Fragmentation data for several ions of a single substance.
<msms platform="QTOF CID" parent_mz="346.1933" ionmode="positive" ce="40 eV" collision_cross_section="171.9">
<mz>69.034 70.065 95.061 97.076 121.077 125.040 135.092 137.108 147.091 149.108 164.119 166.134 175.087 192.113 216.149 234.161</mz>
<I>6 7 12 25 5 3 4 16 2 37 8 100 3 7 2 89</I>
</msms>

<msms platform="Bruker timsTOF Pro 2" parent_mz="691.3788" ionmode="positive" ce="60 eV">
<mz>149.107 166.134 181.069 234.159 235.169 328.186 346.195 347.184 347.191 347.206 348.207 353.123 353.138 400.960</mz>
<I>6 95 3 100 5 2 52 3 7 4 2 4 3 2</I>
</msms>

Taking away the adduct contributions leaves 345.1860 from 346.1933 as [M+H]+; 345.1858 from 691.3788 as [2M+H]+.
{"formula": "C19H24FN3O2", "fragments": "from the [M+H]+ precursor, 234.161 C13H20N3O+; 149.108 C9H13N2+; 137.108 C8H13N2+; 97.076 C5H9N2+; 95.061 C5H7N2+", "smiles": "C1CC(c2cc(C)[nH]n2)CN(C(=O)CCCOc2cccc(F)c2)C1"}
